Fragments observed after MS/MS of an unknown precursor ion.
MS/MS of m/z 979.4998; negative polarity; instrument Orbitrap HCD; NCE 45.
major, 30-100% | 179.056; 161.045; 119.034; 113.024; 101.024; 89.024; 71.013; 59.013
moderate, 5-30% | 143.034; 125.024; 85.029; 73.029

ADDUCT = [M+Cl]-
FORMULA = C48H80O18
GROUPS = alcohol, glycoside
SMILES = CC1OC(OC2C(COC3OC(CO)C(O)C(O)C3O)OC(OC3CCC4(C)C(CCC5(C)C4CC=C4C6CC(C)(C)CCC6(CO)C(O)CC45C)C3(C)CO)C(O)C2O)C(O)C(O)C1O
NAME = Nepasaikosaponin k
